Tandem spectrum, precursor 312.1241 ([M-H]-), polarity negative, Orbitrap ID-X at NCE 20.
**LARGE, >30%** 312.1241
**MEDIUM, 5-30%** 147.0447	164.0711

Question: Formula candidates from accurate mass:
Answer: C18H19NO4 (-0.1 ppm), C12H20N5O3P (+3.2 ppm), C13H19F4NO3 (+4.1 ppm); 20 CHNOPSFCl formulas within 5 ppm
Question: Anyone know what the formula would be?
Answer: C18H19NO4
Question: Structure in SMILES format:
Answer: c1cc2c(cc1CCNC(=O)c1ccccc1CCO)OCO2
Question: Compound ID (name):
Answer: N-[2-(1,3-benzodioxol-5-yl)ethyl]-2-(2-hydroxyethyl)benzamide
